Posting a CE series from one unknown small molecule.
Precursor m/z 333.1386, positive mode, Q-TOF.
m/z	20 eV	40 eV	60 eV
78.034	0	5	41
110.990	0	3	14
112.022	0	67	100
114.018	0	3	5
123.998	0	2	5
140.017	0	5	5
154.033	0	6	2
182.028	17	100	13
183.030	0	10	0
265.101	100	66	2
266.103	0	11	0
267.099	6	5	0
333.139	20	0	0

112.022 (C5H6NS+) becomes the base peak at high energy, while 265.101 (C13H17N2O2S+) holds that role at low energy.
Which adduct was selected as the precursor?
[M+H]+
MS2 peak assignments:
265.101 C13H17N2O2S+, 182.028 C8H8NO2S+, 112.022 C5H6NS+, 110.990 C5H3OS+, 78.034 C5H4N+
What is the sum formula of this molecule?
C16H20N4O2S
What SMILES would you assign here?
s1c(CNC(C)=O)ccc1C(=O)N1CCCC1Cn1cccn1
